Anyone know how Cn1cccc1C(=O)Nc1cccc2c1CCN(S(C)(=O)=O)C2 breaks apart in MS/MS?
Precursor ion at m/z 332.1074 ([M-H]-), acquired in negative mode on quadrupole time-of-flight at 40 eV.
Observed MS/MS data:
78.975 / 12 HNO2S-; 78.986 / 34 CH3O2S-; 93.998 / 100 CH4NO2S-; 171.056 / 13 C10H7N2O-; 238.100 / 7 C14H12N3O-; 252.115 / 75 C15H14N3O-
332.112 / 2
Collision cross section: 178.1
